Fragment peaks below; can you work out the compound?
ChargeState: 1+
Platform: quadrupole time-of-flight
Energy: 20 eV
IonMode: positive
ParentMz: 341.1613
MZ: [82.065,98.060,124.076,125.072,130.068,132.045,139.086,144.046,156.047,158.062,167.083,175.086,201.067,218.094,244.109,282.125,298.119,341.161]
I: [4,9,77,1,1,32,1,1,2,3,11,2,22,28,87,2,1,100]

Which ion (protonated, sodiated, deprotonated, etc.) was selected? [M+H]+
Which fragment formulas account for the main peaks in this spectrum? 244.109 C13H14N3O2+; 132.045 C8H6NO+; 124.076 C7H10NO+
Best-fit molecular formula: C18H20N4O3
Structure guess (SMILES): Cc1noc(C)c1C(C)NC(=O)N1CC(Oc2ccc(C#N)cc2)C1
